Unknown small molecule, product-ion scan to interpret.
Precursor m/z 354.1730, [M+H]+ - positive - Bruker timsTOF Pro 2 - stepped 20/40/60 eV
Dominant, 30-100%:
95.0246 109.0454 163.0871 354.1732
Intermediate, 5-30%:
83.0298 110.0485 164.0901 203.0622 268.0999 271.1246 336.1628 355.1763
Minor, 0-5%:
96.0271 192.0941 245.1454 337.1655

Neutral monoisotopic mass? 353.1652. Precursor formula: C19H21FN5O+. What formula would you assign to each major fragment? 336.1628 C19H19FN5+; 268.0999 C14H11FN5+; 203.0622 C11H8FN2O+; 163.0871 C9H11N2O+; 109.0454 C7H6F+; 95.0246 C4H3N2O+. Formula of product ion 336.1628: C19H19FN5+. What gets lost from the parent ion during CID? H2O (water) to 336.1628. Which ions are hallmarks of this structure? 109.0454 = fluorobenzyl. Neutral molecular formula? C19H20FN5O. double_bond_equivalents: 12. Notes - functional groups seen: amide; benzene ring; pyrazole; aryl fluoride. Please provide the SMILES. O=C(Nc1ccnn1Cc1ccccc1F)c1ccn(C2CCCC2)n1.
